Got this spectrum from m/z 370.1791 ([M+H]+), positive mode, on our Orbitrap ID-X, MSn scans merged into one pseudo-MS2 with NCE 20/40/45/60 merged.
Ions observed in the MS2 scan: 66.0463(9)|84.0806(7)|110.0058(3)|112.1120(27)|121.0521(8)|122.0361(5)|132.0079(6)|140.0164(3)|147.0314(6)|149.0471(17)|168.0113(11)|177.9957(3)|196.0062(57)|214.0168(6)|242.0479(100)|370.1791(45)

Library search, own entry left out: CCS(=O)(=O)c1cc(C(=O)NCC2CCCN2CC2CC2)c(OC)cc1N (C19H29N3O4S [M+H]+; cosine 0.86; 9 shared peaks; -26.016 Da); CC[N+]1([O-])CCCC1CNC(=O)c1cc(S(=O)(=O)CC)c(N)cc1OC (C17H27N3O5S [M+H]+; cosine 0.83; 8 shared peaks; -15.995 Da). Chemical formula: C17H27N3O4S. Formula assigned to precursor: C17H28N3O4S+. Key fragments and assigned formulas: 242.0479 C10H12NO4S+; 196.0062 C8H6NO3S+; 112.1120 C7H14N+. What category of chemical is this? Benzenoids > Benzene and substituted derivatives > Benzoic acids and derivatives. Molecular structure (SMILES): CCN1CCCC1CNC(=O)c1cc(S(=O)(=O)CC)c(N)cc1OC. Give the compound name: amisulpride.
